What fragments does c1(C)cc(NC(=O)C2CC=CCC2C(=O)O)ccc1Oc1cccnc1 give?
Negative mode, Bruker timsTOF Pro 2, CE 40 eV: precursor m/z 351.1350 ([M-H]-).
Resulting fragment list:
78.0345 : 0.17 "C5H4N-", 92.0501 : 0.14 "C6H6N-", 107.0505 : 0.52 "C7H7O-", 120.0459 : 0.43 "C7H6NO-", 121.0536 : 1.00 "C7H7NO-", 133.0298 : 0.11 "C8H5O2-"
148.0403 : 0.38 "C8H6NO2-", 151.0398 : 0.39 "C8H7O3-", 184.0640 : 0.32 "C11H8N2O-", 199.0881 : 0.81 "C12H11N2O-", 229.1115 : 0.14 "C14H15NO2-", 307.1464 : 0.31 "C19H19N2O2-"
Ion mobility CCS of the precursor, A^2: 193.6
